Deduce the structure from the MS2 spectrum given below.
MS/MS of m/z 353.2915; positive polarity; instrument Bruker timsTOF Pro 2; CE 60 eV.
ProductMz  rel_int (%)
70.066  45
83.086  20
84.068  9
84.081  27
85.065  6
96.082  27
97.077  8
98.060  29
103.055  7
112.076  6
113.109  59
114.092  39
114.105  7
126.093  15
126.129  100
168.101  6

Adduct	[M+H]+
Formula	C19H36N4O2
Name	1-{4-[2-(2,5-dimethylpyrrolidin-1-yl)ethyl]piperazin-1-yl}-2-{[(oxolan-2-yl)methyl]amino}ethan-1-one
Smiles	CC1CCC(C)N1CCN1CCN(C(=O)CNCC2CCCO2)CC1
